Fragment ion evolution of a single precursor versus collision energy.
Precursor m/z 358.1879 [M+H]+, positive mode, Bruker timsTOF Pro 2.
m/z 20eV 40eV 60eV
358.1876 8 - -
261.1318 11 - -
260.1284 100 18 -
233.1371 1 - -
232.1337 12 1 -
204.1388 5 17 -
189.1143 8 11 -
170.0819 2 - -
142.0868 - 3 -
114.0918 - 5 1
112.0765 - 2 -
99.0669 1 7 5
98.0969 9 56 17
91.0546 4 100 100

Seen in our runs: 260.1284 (C15H18NO3+) tops the low-energy scan, 91.0546 (C7H7+) tops the high-energy scan.
- Formula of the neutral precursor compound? C18H23N5O3
- Structural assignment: Cn1cnnc1NC(=O)CN1CCCCC(OCc2ccccc2)C1=O
